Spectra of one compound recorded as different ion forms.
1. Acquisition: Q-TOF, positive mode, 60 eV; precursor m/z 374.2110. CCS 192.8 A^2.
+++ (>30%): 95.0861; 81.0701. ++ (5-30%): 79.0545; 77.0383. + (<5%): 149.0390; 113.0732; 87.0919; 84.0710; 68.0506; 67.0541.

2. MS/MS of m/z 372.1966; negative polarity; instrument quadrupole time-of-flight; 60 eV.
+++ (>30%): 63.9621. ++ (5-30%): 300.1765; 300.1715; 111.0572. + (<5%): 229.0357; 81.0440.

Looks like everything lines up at 373.2037 from 374.2110 as [M+H]+, 373.2039 from 372.1966 as [M-H]- neutral.
Empirical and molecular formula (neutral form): C17H31N3O4S
Product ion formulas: from the [M+H]+ precursor, 95.0861 C7H11+, 87.0919 C4H11N2+, 81.0701 C6H9+, 79.0545 C6H7+, 67.0541 C5H7+
Translate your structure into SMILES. CCOC(=O)N1CCN(S(=O)(=O)NC2CC3CCC2(C)C3(C)C)CC1
